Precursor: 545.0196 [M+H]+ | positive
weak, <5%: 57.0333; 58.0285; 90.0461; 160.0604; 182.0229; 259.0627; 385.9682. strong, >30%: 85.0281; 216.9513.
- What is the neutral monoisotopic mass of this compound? 544.0123
- Candidate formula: C18H18ClIN6O4
- Annotate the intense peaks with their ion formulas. 216.9513 C7H6I+; 90.0461 C7H6+; 85.0281 C4H5O2+; 58.0285 C2H4NO+
- Note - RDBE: 12
- Chemical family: Purine nucleosides
- Structure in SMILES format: C1(O)C(O)C(C(=O)NC)OC1n1cnc2c(NCc3cccc(I)c3)nc(Cl)nc21
- Compound: 2-Cl-IB-Meca
- MS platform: Orbitrap ID-X
- Which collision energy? NCE 60
